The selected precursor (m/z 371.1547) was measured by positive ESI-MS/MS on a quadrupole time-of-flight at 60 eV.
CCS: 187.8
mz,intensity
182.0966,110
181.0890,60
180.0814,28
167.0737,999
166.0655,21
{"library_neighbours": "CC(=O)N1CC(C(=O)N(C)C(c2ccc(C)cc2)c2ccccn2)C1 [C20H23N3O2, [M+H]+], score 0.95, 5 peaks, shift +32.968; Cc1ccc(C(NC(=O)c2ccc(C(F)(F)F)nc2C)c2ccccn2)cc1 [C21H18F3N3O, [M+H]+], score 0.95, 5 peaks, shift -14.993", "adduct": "[M+H]+", "formula": "C19H22N4O2S", "precursor_ion": "C19H23N4O2S+", "smiles": "Cn1nc(C)c(S(=O)(=O)NC(c2ccc(C)cc2)c2ccccn2)c1C"}
